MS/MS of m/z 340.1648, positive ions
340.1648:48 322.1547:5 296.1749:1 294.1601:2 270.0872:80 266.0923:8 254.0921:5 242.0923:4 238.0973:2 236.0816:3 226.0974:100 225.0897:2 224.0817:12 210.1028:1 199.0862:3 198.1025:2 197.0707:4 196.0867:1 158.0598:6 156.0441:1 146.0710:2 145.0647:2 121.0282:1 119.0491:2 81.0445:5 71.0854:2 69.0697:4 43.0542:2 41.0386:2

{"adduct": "[M+H]+", "formula": "C19H21N3O3", "groups": "carboxylic acid; benzene ring; pyrazole; pyrimidine", "smiles": "Cc1cc(-c2ccc(OCCC(C)C)cc2)nc2cc(C(=O)O)nn12", "name": "7-methyl-5-[4-(3-methylbutoxy)phenyl]pyrazolo[1,5-a]pyrimidine-2-carboxylic acid", "instrument": "Orbitrap ID-X", "collision_energy": "45% (normalized)"}
